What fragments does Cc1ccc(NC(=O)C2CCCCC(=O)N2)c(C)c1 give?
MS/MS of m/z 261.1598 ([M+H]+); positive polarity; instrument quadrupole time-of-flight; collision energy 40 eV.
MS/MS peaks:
INTENSE (above 30% of base peak): m/z 67.0550 [C5H7+], 84.0813 [C5H10N+], 107.0728 [C7H9N+], 112.0765 [C6H10NO+], 122.0975 [C8H12N+]
MODERATE (5-30%): m/z 69.0709 [C5H9+], 95.0503 [C6H7O+], 105.0706 [C8H9+]
